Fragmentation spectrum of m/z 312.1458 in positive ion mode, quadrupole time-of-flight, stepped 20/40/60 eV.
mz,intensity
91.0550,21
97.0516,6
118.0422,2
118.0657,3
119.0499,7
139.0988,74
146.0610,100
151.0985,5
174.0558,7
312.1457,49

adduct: [M+H]+
neutral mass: 311.1382
fragments: 174.0558 C10H8NO2+, 151.0985 C7H11N4+, 146.0610 C9H8NO+, 139.0988 C6H11N4+, 119.0499 C8H7O+, 118.0657 C8H8N+, 97.0516 C3H5N4+, 91.0550 C7H7+
diagnostic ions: 91.0550 = benzyl/tropylium
formula: C16H17N5O2
groups: amide; lactam; benzene ring
smiles: O=C(CN1Cc2ccccc2C1=O)Nc1nnc2n1CCCC2
